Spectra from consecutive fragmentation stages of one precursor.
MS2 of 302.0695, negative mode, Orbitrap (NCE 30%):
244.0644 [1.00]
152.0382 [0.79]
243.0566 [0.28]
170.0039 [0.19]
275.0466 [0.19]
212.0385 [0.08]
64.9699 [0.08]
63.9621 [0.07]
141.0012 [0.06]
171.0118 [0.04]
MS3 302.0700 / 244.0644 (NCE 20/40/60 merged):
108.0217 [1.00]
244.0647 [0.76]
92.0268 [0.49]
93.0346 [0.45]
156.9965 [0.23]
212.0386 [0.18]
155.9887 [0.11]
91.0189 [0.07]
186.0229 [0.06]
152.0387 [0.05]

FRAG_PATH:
C12H16NO6S-, minus C2H2O2 gives C10H14NO4S-
{"adduct": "[M-H]-", "formula": "C12H17NO6S", "smiles": "COCCN(C)S(=O)(=O)c1ccc(C(=O)O)cc1OC"}
